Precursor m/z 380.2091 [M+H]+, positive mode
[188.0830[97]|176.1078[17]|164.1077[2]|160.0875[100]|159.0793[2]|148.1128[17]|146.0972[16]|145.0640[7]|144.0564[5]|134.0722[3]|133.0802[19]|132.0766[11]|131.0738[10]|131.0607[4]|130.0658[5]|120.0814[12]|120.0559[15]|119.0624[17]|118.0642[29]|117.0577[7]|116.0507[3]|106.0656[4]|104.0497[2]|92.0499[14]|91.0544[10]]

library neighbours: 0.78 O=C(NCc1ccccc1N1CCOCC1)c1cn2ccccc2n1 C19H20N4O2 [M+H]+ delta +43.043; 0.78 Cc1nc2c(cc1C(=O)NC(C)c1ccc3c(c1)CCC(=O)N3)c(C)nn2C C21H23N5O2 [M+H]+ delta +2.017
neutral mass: 379.2008
formula: C21H25N5O2
fragments: 188.0830 C10H10N3O+, 176.1078 C11H14NO+, 160.0875 C9H10N3+, 148.1128 C10H14N+, 146.0972 C10H12N+, 119.0624 C7H7N2+, 118.0642 C8H8N+, 92.0499 C6H6N+
smiles: c12cc(C(=O)NCc3ccccc3N3CCOCC3)c(C)nc1n(C)nc2C
instrument: Bruker timsTOF Pro 2
collision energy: 60 eV
ccs: 196.3
